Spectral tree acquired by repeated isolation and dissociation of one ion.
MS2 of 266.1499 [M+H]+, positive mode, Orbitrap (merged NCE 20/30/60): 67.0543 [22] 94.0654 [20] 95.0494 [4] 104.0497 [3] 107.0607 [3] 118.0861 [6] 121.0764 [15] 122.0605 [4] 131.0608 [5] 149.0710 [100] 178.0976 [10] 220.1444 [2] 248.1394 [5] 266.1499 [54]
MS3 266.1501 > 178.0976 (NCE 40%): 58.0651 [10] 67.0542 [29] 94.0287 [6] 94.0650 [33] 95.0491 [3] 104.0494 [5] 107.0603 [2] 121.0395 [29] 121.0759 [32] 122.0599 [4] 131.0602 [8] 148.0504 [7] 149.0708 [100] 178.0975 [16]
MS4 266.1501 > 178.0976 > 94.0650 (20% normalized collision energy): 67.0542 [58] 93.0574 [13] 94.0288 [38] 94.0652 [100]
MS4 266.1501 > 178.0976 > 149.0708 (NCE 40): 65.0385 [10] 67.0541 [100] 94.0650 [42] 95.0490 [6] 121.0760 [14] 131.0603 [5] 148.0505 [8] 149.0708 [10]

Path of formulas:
C13H20N3O3+ -(C4H8O2)-> C9H12N3O+ -(C3H4N2O)-> C6H8N+
C13H20N3O3+ -(C4H8O2)-> C9H12N3O+ -(CH3N)-> C8H9N2O+
{"formula": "C13H19N3O3", "smiles": "CC(C)c1ncncc1C(=O)NCC(C)(C)C(=O)O", "name": "2,2-dimethyl-3-{[4-(propan-2-yl)pyrimidin-5-yl]formamido}propanoic acid"}
